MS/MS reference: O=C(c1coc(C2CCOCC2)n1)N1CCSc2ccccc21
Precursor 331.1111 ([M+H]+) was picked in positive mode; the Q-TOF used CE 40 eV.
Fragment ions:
180.066:100 152.071:43 150.055:41 94.066:28 134.060:20 106.065:19 122.060:19 124.076:18 162.056:16 96.081:15 198.076:9 123.068:9
